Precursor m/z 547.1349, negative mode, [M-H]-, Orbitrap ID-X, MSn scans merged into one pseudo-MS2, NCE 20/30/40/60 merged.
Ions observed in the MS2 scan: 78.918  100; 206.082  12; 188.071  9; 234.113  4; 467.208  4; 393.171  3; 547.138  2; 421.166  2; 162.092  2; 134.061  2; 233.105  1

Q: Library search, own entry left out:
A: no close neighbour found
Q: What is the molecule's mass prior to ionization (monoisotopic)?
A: 548.1423
Q: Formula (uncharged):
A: C28H29BrN4O3
Q: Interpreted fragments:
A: 467.208 C28H27N4O3-; 393.171 C25H21N4O-; 234.113 C13H16NO3-; 188.071 C11H10NO2-; 78.918 Br-
Q: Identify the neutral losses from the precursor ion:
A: BrH (hydrogen bromide) to 467.208
Q: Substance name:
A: Zaurategrast ethyl ester
Q: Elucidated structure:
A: CCOC(=O)C(Cc1ccc(Nc2nccc3ccncc23)cc1)NC1=C(Br)C(=O)C12CCCCC2
